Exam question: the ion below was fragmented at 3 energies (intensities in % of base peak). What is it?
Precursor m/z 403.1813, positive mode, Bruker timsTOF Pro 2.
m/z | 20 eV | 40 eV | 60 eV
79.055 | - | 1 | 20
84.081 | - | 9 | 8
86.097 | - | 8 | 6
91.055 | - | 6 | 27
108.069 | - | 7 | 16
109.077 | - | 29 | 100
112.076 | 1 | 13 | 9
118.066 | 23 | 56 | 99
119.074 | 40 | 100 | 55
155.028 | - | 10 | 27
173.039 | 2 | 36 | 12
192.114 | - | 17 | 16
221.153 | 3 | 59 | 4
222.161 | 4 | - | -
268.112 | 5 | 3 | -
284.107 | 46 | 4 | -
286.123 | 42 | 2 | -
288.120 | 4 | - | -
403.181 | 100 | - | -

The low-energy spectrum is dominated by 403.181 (C20H27N4O3S+), the high-energy spectrum by 109.077 (C6H9N2+).
adduct: [M+H]+
fragments: 192.114 C10H14N3O+; 155.028 C6H7N2OS+; 119.074 C8H9N+; 118.066 C8H8N+; 112.076 C6H10NO+; 109.077 C6H9N2+; 108.069 C6H8N2+; 91.055 C7H7+
formula: C20H26N4O3S
name: N-cyclopropyl-2-[4-(2,3-dihydro-1H-indole-1-sulfonyl)-3,5-dimethyl-1H-pyrazol-1-yl]-N-ethylacetamide
smiles: CCN(C(=O)Cn1nc(C)c(S(=O)(=O)N2CCc3ccccc32)c1C)C1CC1
